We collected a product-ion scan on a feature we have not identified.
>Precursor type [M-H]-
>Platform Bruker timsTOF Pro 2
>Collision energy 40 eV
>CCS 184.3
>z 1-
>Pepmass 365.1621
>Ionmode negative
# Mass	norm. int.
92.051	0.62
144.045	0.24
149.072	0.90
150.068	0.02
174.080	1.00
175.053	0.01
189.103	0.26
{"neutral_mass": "366.1692", "precursor_ion": "C20H21N4O3-", "fragments": "189.103 C11H13N2O-; 174.080 C10H10N2O-; 149.072 C8H9N2O-; 144.045 C9H6NO-; 92.051 C6H6N-", "formula": "C20H22N4O3", "rdbe": "12", "groups": "amide, methoxy, urea, benzene ring, indole", "smiles": "CNC(=O)c1ccc(NC(=O)NCCc2c[nH]c3ccc(OC)cc23)cc1"}
